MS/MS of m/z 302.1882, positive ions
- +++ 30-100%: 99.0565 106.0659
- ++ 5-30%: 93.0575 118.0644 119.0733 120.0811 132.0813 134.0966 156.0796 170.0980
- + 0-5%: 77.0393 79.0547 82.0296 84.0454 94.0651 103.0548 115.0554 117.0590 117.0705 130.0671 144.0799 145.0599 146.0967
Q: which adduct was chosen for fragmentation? [M+H]+
Possible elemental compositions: C14H27N3O2S (-4.9 ppm), C8H25FN7O2P (+5.9 ppm), C17H23N3O2 (+6.3 ppm), C14H24F5N (-6.5 ppm), C14H27ClF3N (+8.3 ppm); 16 CHNOPSFCl formulas within 10 ppm
Give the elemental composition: C17H23N3O2
Assign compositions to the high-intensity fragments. 170.0980 C12H12N+; 156.0796 C11H10N+; 132.0813 C9H10N+; 130.0671 C9H8N+; 106.0659 C7H8N+; 99.0565 C4H7N2O+; 93.0575 C6H7N+; 84.0454 C4H6NO+
Which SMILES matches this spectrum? c1ccc2c(c1)C(CC)(CC)CN2C(=O)C1(NC(N)=O)CC1
Instrument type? Bruker timsTOF Pro 2
Energy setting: 60 eV
Collision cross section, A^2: 171.7
